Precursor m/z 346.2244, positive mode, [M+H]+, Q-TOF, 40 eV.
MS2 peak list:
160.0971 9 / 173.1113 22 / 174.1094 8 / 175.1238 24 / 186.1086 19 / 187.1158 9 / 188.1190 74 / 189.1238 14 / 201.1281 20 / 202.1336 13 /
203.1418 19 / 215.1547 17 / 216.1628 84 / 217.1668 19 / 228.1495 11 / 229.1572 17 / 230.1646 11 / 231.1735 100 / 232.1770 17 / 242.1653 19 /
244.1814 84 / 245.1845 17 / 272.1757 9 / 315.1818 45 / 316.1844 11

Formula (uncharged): C18H27N5O2. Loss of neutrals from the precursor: CH5N (methylamine) to 315.1818. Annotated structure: CNC(=O)NC(=O)CNc1c(N2CCCC2)cccc1N1CCCC1.
